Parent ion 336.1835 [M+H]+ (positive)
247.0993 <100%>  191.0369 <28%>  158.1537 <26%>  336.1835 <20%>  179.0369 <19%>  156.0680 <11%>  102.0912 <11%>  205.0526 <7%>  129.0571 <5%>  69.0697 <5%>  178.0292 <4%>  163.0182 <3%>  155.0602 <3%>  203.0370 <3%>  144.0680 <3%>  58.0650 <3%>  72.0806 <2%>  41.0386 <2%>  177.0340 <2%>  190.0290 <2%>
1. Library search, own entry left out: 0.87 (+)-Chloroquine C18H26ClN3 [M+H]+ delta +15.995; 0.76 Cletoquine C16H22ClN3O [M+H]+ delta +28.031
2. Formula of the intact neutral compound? C18H26ClN3O
3. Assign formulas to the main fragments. 247.0993 C14H16ClN2+; 205.0526 C11H10ClN2+; 191.0369 C10H8ClN2+; 179.0369 C9H8ClN2+; 158.1537 C9H20NO+; 156.0680 C10H8N2+; 129.0571 C9H7N+; 102.0912 C5H12NO+
4. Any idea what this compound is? Hydroxychloroquine
5. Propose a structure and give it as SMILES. CCN(CCO)CCCC(C)Nc1ccnc2cc(Cl)ccc12
6. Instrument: Orbitrap ID-X, MSn scans merged into one pseudo-MS2
7. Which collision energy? merged NCE 20/30/40/60
